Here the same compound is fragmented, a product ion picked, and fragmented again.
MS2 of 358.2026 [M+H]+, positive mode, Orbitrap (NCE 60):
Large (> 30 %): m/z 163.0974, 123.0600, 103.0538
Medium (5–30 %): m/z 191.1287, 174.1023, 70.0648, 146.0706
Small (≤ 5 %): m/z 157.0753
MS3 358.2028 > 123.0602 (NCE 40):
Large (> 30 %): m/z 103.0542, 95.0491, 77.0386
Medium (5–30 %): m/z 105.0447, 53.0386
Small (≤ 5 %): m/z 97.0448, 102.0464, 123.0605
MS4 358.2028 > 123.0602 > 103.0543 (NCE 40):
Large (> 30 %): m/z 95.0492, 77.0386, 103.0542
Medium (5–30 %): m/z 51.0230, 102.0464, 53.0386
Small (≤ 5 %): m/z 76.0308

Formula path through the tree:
C19H25FN5O+ -(C11H17N5O)-> C8H8F+ -(FH)-> C8H7+
FORMULA: C19H24FN5O
SMILES: Cc1nc(C(N)=O)nc(N2CCC(NC(C)c3ccccc3F)C2)c1C
NAME: 4-[(3R)-3-{[1-(2-fluorophenyl)ethyl]amino}pyrrolidin-1-yl]-5,6-dimethylpyrimidine-2-carboxamide
